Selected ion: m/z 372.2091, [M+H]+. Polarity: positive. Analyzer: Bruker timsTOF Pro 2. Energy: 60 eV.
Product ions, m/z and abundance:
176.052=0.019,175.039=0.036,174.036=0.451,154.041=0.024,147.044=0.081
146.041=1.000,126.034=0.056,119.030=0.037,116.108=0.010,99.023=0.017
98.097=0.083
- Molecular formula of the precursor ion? C21H27FN3O2+
- Which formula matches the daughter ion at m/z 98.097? C6H12N+
- If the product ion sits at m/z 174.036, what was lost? C11H22N2O
- Empirical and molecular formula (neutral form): C21H26FN3O2
- Functional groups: amide, tertiary amine, benzene ring, pyridine, piperidine, pyrrolidine, aryl fluoride
- Structure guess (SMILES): O=C(c1cnc2ccc(F)cc2c1)N1CCC(OCCN2CCCC2)CC1
